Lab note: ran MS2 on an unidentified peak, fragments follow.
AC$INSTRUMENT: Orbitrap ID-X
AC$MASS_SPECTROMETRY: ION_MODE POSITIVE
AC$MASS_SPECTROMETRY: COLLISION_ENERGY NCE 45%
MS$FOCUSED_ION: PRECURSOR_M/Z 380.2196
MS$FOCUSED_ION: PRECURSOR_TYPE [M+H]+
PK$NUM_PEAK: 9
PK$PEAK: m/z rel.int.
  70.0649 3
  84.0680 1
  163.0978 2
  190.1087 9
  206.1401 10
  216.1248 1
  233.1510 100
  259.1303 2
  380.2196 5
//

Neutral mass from [M+H]+: 380.2196 - 1.0073 = 379.2123 Da.
Accurate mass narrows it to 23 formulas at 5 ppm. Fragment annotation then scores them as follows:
C22H28F3NO +0.1 ppm, 82%
C20H25N7O +0.7 ppm, 100%
C17H26FN7O2 -2.3 ppm, 100%
C19H29F4NO2 -2.9 ppm, 82%
Coverage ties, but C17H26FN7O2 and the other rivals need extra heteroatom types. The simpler C20H25N7O is right (+0.7 ppm; RDBE 12).
Fragment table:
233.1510 C11H17N6+, loss of C9H9NO
206.1401 C10H16N5+, loss of C10H10N2O
190.1087 C9H12N5+, loss of C11H14N2O
70.0649 C4H8N+, loss of C16H18N6O
Annotated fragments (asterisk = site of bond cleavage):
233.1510 *N1CCN(c2cnn3c(CC)nnc3c2)CC1
Conclusion: 4-{3-ETHYL-[1,2,4]TRIAZOLO[4,3-B]PYRIDAZIN-7-YL}-N-(4-ETHYLPHENYL)PIPERAZINE-1-CARBOXAMIDE, C20H25N7O, C1CN(C(=O)Nc2ccc(CC)cc2)CCN1c1cnn2c(CC)nnc2c1.
